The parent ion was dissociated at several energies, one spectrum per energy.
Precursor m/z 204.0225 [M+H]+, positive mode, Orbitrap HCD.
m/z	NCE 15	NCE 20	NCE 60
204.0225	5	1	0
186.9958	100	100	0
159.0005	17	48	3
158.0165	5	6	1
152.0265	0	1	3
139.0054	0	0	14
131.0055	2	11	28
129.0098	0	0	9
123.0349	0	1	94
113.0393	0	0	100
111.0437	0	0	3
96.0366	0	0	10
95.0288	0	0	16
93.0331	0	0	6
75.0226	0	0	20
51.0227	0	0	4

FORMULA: C8H7ClFNO2
NAME: 4-Chloro-3-fluoro-DL-phenylglycine
SMILES: C(N)(C(=O)O)c1ccc(Cl)c(F)c1
